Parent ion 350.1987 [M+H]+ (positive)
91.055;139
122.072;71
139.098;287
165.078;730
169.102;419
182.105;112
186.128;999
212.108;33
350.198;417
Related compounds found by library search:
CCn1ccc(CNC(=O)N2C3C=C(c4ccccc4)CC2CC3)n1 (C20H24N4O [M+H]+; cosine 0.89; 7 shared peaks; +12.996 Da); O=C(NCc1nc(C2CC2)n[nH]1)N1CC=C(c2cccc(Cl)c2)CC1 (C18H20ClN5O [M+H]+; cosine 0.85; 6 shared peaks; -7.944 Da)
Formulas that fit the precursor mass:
C12H25ClFN9 (+2.5 ppm), C20H23N5O (+3.3 ppm), C12H27N7O3S (+5.2 ppm), C11H26F3N5O4 (-6.5 ppm); 27 CHNOPSFCl formulas within 10 ppm
Empirical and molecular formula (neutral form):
C20H23N5O
Precursor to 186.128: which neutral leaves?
C7H8N4O
What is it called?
N-[(3-cyclopropyl-1H-1,2,4-triazol-5-yl)methyl]-3-phenyl-8-azabicyclo[3.2.1]oct-2-ene-8-carboxamide
Which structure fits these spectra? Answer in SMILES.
O=C(NCc1nc(C2CC2)n[nH]1)N1C2C=C(c3ccccc3)CC1CC2
Which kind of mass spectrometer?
Bruker timsTOF Pro 2
Collision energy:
20 eV
